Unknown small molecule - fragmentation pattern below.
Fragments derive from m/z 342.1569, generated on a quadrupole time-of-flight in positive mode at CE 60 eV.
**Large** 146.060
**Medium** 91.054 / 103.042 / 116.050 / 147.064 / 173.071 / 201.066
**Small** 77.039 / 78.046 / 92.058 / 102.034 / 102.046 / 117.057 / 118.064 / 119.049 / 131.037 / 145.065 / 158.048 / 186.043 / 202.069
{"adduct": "[M+H]+", "neutral_mass": "341.1488", "precursor_ion": "C17H20N5O3+", "fragments": "201.066 C11H9N2O2+; 173.071 C10H9N2O+; 91.054 C7H7+", "diagnostic_ions": "77.039 = phenyl", "formula": "C17H19N5O3", "rdbe": "11", "groups": "amide; methoxy; benzene ring; pyrazole", "smiles": "CCc1noc(CN(C)C(=O)c2cc(-c3ccc(OC)cc3)n[nH]2)n1"}
